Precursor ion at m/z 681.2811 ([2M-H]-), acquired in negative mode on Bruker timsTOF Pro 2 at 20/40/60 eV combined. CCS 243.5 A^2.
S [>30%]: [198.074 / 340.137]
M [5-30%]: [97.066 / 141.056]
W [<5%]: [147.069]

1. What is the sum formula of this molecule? C17H21F2NO4
2. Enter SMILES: C(C)(C)(CC(=O)O)CC(=O)N1CCCc2cc(OC(F)F)ccc21
